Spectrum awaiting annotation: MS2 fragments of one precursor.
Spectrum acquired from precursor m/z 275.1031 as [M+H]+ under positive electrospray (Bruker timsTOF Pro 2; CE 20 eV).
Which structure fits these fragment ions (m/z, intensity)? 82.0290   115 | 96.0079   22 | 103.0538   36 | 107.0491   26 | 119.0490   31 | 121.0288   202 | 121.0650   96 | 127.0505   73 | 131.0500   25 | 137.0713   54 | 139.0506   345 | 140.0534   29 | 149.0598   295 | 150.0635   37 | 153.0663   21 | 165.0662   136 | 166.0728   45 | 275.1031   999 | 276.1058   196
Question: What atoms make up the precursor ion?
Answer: C14H15N2O4+
Question: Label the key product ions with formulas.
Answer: 165.0662 C8H9N2O2+, 149.0598 C9H9O2+, 139.0506 C6H7N2O2+, 121.0288 C7H5O2+, 82.0290 C4H4NO+
Question: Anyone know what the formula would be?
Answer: C14H14N2O4
Question: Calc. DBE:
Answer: 9
Question: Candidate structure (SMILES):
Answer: CN(CC1COc2ccccc2O1)C(=O)c1ccon1
